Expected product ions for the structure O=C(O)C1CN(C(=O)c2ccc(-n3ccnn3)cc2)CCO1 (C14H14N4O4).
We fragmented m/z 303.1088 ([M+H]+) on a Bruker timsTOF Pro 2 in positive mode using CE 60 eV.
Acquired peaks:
75.0230 (9), 76.0312 (12), 77.0389 (6), 89.0392 (35), 90.0345 (5), 91.0410 (6), 91.0549 (5), 103.0415 (6), 104.0263 (23), 105.0579 (4), 116.0501 (31), 130.0658 (5), 144.0448 (8), 144.0566 (5), 145.0640 (100), 159.0800 (7), 171.0676 (20), 172.0502 (4), 201.0780 (13), 215.0936 (5)
Ion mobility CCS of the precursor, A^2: 177.0
